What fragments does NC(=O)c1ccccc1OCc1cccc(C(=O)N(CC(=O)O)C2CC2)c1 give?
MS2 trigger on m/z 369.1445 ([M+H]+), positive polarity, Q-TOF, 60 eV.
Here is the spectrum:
strong (>30%): 91.0548 [C7H7+] 115.0548 116.0624 119.0497 [C8H7O+] 128.0627 129.0704
medium (5-30%): 90.0470 [C7H6+] 103.0549 [C8H7+] 127.0548 131.0863 134.0607 [C8H8NO+] 135.0449 [C8H7O2+] 141.0705 158.0623 [C10H8NO+] 167.0738 [C12H9N+]
